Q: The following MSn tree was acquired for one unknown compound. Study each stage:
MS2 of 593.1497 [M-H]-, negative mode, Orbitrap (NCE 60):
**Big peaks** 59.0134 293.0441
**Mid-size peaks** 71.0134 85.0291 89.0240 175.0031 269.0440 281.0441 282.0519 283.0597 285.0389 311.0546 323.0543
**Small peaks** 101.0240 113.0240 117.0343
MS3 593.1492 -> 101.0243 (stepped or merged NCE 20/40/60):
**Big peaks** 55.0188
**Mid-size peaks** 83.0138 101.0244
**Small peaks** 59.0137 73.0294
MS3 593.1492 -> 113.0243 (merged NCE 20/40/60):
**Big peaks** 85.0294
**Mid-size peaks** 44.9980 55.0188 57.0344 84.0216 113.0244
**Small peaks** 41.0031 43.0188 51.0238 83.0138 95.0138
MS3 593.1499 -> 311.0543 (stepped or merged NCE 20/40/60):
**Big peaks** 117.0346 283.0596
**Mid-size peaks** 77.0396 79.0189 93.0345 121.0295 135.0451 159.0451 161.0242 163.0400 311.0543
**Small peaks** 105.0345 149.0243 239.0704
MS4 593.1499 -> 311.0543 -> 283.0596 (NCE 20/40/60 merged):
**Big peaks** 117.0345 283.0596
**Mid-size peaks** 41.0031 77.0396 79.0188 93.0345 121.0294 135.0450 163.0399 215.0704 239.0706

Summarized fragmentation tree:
C27H29O15- -(C23H24O12)-> C4H5O3-
C27H29O15- -(C22H24O12)-> C5H5O3-
C27H29O15- -(C10H18O9)-> C17H11O6- -(CO)-> C16H11O5-
1. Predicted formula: C27H30O15
2. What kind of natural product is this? Shikimates and Phenylpropanoids; Flavonoids
3. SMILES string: O=c1cc(-c2ccc(O)cc2)oc2c(C3OC(CO)C(O)C(O)C3OC3OC(CO)C(O)C(O)C3O)c(O)cc(O)c12
4. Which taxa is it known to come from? Cannabis sativa, Trollius ledebouri, Adonis aleppica
